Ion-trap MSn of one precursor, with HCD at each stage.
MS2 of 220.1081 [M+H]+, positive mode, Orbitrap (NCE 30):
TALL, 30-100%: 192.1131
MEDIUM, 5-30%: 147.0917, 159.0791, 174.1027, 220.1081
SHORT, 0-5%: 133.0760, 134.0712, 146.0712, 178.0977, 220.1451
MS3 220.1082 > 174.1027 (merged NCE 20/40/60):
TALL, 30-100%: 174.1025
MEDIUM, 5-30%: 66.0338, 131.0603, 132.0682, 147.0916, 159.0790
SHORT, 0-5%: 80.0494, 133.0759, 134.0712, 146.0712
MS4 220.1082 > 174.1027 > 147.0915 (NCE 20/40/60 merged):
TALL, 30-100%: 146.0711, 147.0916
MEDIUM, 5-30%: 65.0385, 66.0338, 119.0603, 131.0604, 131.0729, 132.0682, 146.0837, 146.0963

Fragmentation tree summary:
C11H14N3O2+ -(CH2O2)-> C10H12N3+ -(CHN)-> C9H11N2+
What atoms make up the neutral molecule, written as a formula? C11H13N3O2
Write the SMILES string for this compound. Cc1cc(C(=O)O)nc2c(C(C)C)cnn12
